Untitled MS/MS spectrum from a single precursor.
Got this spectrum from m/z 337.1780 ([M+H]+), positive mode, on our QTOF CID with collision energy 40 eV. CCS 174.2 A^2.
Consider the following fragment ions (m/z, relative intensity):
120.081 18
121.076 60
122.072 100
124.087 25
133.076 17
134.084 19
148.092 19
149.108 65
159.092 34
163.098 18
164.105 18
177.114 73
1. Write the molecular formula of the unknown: C18H20N6O
2. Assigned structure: Cc1ccc(-c2noc(CN3CCn4c(nnc4C4CC4)C3)n2)cc1
